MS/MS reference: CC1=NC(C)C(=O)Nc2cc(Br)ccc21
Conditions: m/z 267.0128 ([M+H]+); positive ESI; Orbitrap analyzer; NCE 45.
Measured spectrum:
mz,intensity
221.9915,100
195.9757,73
143.0729,52
117.0573,40
267.0131,40
249.0024,23
222.9868,9
197.9913,8
